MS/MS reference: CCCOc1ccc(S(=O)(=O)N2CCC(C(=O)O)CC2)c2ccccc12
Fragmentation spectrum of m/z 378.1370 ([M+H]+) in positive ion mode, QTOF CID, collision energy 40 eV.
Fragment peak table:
112.0761 4 C6H10NO+
115.0547 6 C9H7+
131.0495 4
143.0497 81 C10H7O+
157.0645 2 C11H9O+
159.0447 100
185.0969 33 C13H13O+
201.0924 2
CCS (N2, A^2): 186.9
